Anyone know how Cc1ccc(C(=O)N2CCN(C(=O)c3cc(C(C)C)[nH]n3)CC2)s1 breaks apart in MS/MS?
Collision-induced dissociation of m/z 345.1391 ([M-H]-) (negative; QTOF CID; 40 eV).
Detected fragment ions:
m/z 178.0974 I 100
m/z 97.0110 I 59
m/z 109.0777 I 35
m/z 320.0418 I 2
